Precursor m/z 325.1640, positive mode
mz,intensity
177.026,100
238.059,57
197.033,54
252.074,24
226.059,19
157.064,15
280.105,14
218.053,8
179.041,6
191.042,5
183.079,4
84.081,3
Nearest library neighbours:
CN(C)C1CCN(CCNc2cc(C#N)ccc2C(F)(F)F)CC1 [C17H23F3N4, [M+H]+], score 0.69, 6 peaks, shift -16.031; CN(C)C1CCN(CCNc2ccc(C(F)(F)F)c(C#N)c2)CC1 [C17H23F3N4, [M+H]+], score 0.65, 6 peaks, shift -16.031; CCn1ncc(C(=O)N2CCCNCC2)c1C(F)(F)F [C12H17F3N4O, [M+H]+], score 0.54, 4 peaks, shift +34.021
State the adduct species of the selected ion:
[M+H]+
Which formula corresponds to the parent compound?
C16H19F3N4
Precursor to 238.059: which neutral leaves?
C5H13N
Which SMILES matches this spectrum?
CN(C)C1CCCN(c2ncnc3c(C(F)(F)F)cccc23)C1
Instrument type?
Bruker timsTOF Pro 2
Energy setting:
60 eV
CCS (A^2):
171.5
